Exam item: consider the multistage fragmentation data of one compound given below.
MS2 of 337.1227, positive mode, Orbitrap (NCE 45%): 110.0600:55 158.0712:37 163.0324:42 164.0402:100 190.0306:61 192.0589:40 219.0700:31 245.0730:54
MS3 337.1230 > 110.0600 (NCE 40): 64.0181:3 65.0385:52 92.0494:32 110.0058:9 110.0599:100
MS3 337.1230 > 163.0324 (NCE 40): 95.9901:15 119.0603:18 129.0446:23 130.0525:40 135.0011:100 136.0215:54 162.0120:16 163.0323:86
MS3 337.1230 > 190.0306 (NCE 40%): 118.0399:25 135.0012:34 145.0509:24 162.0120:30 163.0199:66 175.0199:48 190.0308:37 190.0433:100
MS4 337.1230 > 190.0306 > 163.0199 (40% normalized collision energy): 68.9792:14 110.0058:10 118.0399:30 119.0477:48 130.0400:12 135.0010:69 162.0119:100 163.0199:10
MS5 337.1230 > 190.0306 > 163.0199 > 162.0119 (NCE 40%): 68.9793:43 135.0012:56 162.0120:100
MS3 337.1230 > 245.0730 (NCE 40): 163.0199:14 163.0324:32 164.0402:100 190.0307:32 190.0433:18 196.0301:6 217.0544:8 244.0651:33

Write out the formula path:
C17H17N6S+ -(C9H10N4)-> C8H7N2S+
C17H17N6S+ -(C6H6N)-> C11H11N5S+
1. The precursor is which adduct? [M+H]+
2. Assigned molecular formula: C17H16N6S
3. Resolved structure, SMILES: CCc1nc(Nc2cnn(Cc3ccccn3)c2)c2ccsc2n1
